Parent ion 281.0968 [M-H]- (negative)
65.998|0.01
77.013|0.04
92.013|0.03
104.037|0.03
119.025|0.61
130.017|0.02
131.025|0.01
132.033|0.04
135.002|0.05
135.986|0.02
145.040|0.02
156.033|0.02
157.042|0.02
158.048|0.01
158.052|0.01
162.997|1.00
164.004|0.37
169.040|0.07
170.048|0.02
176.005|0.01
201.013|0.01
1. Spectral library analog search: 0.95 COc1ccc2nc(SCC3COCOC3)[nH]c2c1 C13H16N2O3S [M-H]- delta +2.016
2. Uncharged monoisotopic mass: 282.1038
3. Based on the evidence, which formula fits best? C13H18N2O3S
4. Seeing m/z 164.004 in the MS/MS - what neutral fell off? C6H13O2
5. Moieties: methoxy, thioether, benzene ring, imidazole
6. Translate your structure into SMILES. COCC(CSc1nc2ccc(OC)cc2[nH]1)OC
7. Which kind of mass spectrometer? Bruker timsTOF Pro 2
8. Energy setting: 60 eV
9. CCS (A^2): 177.3
